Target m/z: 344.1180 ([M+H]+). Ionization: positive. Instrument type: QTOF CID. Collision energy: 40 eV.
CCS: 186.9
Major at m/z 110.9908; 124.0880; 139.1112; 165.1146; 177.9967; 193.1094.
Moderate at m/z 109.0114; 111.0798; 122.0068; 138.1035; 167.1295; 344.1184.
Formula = C16H17N5O2S
Rdbe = 11
Groups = amide, thiophene
Smiles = CC(C)c1nnc2n1CCN(C(=O)c1cc(-c3cccs3)on1)C2
Name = 3-[3-(propan-2-yl)-5H,6H,7H,8H-[1,2,4]triazolo[4,3-a]pyrazine-7-carbonyl]-5-(thiophen-2-yl)-1,2-oxazole
